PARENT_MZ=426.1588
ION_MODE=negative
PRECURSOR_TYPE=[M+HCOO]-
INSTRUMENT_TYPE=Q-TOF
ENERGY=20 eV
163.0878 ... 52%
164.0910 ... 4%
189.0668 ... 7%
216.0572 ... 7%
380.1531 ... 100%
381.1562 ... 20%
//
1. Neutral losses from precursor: CH2O2 (formic acid from the adduct) to 380.1531
2. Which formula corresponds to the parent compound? C20H20FN5O2
3. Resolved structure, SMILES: O=C(NCCNC(=O)c1ccccc1)NCc1ccc(-n2ccnc2)c(F)c1
4. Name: N-{2-[({[3-fluoro-4-(1H-imidazol-1-yl)phenyl]methyl}carbamoyl)amino]ethyl}benzamide
